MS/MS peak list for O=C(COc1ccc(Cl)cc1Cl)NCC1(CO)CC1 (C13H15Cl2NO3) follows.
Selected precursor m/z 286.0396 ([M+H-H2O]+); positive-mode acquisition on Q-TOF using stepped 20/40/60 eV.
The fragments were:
67.0545:0.19 "C5H7+"
74.0153:0.10 "C6H2+"
75.0230:0.10 "C6H3+"
82.0654:0.16 "C5H8N+"
84.0811:0.59 "C5H10N+"
96.0448:0.15 "C5H6NO+"
96.0814:1.00 "C6H10N+"
97.0527:0.15 "C5H7NO+"
108.9848:0.39 "C6H2Cl+"
111.0003:0.60 "C6H4Cl+"
125.0843:0.56 "C7H11NO+"
144.9613:0.50 "C6H3Cl2+"
146.9767:0.19 "C6H5Cl2+"
174.9713:0.60 "C7H5Cl2O+"
219.9932:0.14 "C8H8Cl2NO2+"
286.0401:0.35 "C13H14Cl2NO2+"
